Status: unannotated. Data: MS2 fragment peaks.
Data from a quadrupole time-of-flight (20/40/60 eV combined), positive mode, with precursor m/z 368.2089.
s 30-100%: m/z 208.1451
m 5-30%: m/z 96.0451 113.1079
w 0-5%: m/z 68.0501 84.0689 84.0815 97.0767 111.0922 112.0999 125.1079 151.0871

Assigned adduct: [M+H]+. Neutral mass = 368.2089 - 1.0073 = 367.2016 Da.
formula_candidates=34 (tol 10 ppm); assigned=C20H25N5O2; error=+2.2 ppm; rdbe=11
Diagnostic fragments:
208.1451 C11H18N3O+, loss of C9H8N2O
113.1079 C6H13N2+, loss of C14H13N3O2
96.0451 C5H6NO+, loss of C15H20N4O
84.0815 C5H10N+, loss of C15H16N4O2
Bond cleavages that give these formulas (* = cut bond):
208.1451 *C(C)N1CCN(Cc2cnoc2C)CC1
113.1079 *C(C)N1CCN(*)CC1
96.0451 *Cc1cnoc1C
Structure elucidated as Cc1ccc(-c2noc(C(C)N3CCN(Cc4cnoc4C)CC3)n2)cc1; its formula is C20H25N5O2.
